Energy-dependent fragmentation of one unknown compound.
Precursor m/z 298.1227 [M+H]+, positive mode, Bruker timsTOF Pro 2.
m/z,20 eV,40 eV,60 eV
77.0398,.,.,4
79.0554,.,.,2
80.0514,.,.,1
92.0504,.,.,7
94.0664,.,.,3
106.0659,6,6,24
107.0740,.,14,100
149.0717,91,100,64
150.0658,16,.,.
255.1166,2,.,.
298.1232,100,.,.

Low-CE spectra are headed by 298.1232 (C13H20N3O3S+); high-CE spectra are headed by 107.0740 (C7H9N+).
Question: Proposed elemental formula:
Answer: C13H19N3O3S
Question: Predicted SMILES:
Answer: Cc1ccc(CNC(=O)N(C)C2CCS(=O)(=O)C2)cn1
Question: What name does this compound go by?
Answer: 3-(1,1-dioxo-1lambda6-thiolan-3-yl)-3-methyl-1-[(6-methylpyridin-3-yl)methyl]urea
